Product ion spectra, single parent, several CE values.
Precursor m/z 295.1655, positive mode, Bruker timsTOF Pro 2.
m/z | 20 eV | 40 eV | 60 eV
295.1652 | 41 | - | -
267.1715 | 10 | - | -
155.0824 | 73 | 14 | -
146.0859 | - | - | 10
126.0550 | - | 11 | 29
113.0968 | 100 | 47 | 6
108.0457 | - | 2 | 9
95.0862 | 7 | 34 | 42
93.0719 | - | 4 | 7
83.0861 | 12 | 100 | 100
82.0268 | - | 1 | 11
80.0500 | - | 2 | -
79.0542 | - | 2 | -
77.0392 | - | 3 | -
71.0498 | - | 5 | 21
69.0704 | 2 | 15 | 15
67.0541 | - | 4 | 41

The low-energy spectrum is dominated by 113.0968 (C7H13O+), the high-energy spectrum by 83.0861 (C6H11+).
{"adduct": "[M+H]+", "formula": "C15H22N2O4", "smiles": "CC(C)C1CCOC1C(=O)N1CC(c2cc(CO)on2)C1"}
